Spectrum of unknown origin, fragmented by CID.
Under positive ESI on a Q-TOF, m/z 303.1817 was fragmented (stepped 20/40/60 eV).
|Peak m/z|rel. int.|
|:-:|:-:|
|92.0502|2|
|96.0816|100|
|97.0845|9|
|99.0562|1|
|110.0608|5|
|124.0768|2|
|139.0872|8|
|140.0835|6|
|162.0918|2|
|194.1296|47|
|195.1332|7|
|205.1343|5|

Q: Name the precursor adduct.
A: [M+H]+
Q: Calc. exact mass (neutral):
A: 302.1743
Q: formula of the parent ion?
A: C16H23N4O2+
Q: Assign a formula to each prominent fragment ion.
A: 205.1343 C12H17N2O+, 194.1296 C10H16N3O+, 140.0835 C6H10N3O+, 139.0872 C7H11N2O+, 110.0608 C6H8NO+, 96.0816 C6H10N+
Q: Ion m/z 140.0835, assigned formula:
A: C6H10N3O+
Q: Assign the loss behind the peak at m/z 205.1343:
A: C4H6N2O
Q: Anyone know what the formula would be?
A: C16H22N4O2
Q: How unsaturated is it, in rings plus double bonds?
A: 8
Q: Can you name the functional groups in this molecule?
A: tertiary amine, pyridine, piperidine
Q: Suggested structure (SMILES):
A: CCc1nnc(CN2CCC(Oc3cccc(C)n3)CC2)o1
